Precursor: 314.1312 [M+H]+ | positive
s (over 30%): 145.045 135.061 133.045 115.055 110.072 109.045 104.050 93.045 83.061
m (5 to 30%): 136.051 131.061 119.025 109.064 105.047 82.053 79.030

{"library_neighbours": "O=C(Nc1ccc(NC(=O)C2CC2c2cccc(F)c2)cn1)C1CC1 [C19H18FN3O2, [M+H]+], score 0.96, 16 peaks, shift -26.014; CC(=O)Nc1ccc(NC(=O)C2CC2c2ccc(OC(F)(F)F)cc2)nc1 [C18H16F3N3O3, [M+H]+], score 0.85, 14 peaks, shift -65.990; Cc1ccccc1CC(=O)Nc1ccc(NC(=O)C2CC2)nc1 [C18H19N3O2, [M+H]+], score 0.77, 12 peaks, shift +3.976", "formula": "C17H16FN3O2", "groups": "amide; benzene ring; pyridine; aryl fluoride", "smiles": "c1cc(NC(C)=O)cnc1NC(=O)C1CC1c1ccc(F)cc1", "name": "(1R,2R)-N-(5-acetamidopyridin-2-yl)-2-(4-fluorophenyl)cyclopropane-1-carboxamide", "instrument": "Bruker timsTOF Pro 2", "collision_energy": "60 eV", "ccs": "183.9"}
